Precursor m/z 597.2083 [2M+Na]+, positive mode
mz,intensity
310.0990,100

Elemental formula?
C15H17N3OS
Report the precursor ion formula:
C30H34N6NaO2S2+
Give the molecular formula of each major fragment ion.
310.0990 C15H17N3NaOS+
Instrument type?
Bruker timsTOF Pro 2
CE:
40 eV
Collision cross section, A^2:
250.0
